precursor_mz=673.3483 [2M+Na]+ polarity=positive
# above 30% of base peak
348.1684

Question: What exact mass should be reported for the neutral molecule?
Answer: 325.1790
Question: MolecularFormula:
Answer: C19H23N3O2
Question: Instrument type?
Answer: Bruker timsTOF Pro 2
Question: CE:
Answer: 20 eV
Question: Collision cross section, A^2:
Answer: 262.2
